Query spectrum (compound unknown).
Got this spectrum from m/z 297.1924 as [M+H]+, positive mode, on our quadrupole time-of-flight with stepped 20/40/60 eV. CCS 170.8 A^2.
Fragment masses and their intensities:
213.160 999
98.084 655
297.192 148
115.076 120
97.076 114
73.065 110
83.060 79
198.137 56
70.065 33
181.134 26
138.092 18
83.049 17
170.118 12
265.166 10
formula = C14H24N4O3
smiles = COC(=O)CC(C)CN1CCN(C)C(c2nc(C)no2)C1
